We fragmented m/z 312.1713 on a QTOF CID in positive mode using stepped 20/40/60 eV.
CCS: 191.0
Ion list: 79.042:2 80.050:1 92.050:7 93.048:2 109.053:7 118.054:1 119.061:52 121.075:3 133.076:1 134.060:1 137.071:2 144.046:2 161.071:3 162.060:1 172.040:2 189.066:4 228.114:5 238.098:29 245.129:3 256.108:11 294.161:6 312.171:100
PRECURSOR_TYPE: [M+H]+
Exact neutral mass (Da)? 311.1634
Empirical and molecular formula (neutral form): C18H21N3O2
Q: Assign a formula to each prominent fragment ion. 256.108 C14H14N3O2+; 238.098 C14H12N3O+; 119.061 C7H7N2+; 109.053 C6H7NO+; 92.050 C6H6N+
RDBE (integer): 10
Does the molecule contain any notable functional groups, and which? amide, benzene ring, pyrimidine
Structural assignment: CCC(C)Oc1ccc(NC(=O)c2ccnc(C3CC3)n2)cc1
